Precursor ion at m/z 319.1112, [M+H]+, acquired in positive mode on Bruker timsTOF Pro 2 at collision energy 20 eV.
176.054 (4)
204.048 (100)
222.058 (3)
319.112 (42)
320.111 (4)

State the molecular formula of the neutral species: C16H18N2O3S
Elemental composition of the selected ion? C16H19N2O3S+
For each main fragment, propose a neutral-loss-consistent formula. 204.048 C11H10NOS+; 176.054 C10H10NS+
Propose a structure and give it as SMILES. O=C(O)C1CCCN1C(=O)CCCc1nc2ccccc2s1
Name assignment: (2R)-1-[4-(1,3-benzothiazol-2-yl)butanoyl]pyrrolidine-2-carboxylic acid
